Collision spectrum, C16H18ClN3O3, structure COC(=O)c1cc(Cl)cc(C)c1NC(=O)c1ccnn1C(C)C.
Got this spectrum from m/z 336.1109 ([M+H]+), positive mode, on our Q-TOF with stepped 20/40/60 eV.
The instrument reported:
- Big peaks [over 30%]: 95.024 [C4H3N2O+], 262.039 [C12H9ClN3O2+]
- Mid-size peaks [5 to 30%]: 194.001 [C9H5ClNO2+]
- Small peaks [up to 5%]: 104.050 [C7H6N+], 133.053, 138.011 [C7H5ClN+], 168.022 [C8H7ClNO+], 294.064 [C13H13ClN3O3+], 336.111 [C16H19ClN3O3+]
